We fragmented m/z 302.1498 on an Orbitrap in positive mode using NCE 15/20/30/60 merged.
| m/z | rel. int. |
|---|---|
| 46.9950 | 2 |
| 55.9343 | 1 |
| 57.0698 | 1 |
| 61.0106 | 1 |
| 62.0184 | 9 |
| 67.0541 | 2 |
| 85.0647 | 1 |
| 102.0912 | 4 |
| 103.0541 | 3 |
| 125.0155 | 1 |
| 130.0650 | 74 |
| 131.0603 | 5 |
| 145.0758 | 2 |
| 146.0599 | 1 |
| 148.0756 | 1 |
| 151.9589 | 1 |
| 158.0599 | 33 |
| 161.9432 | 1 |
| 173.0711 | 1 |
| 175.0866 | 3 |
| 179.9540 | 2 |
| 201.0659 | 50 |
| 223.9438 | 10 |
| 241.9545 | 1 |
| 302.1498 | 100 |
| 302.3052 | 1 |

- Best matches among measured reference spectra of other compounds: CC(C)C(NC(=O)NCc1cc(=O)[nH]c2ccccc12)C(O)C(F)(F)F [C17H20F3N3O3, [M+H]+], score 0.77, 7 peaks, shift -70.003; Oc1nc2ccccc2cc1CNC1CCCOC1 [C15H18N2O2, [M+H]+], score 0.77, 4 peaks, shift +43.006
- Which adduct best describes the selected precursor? [M+H]+
- Monoisotopic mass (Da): 301.1426
- Formulas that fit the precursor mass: C16H19N3O3 (-0.4 ppm), C8H21ClFN7O2 (-1.3 ppm), C9H19N9OS (-2.7 ppm), C13H20FN3O4 (-4.2 ppm); 15 CHNOPSFCl formulas within 5 ppm
- Determine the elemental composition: C16H19N3O3
- Assigned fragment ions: 201.0659 C11H9N2O2+; 158.0599 C10H8NO+; 130.0650 C9H8N+
- What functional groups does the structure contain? urea, pyridine, furan
- Suggested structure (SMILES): O=C(NCc1cccnc1-c1ccco1)NC1CCOCC1
